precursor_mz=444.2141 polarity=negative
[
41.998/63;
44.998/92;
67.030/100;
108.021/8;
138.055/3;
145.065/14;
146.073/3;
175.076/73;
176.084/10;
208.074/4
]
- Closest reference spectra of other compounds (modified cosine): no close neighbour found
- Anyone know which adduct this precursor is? [M+HCOO]-
- Possible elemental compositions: C22H29N3O4 (+0.2 ppm), C20H31F2N3OS (+0.8 ppm), C16H30N7O3P (+2.8 ppm); 32 CHNOPSFCl formulas within 5 ppm
- Proposed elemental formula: C22H29N3O4
- What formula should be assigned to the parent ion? C23H30N3O6-
- Structure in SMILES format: COc1ccc(C2(C(=O)NC3CC(Cn4ccnc4)CC3O)CCOCC2)cc1
- MS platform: Orbitrap ID-X
- CE: NCE 60%
